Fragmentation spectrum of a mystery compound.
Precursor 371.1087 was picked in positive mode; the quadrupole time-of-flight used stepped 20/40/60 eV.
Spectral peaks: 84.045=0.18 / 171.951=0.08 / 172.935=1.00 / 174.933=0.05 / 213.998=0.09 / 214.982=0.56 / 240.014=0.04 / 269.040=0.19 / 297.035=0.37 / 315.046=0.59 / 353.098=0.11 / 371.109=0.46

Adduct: [M+H]+. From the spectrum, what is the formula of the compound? C15H23BrN4O2. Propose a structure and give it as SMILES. n1c(C(=O)NC2CCN(C(C)(C)C)C2=O)c(Br)cn1C(C)C.
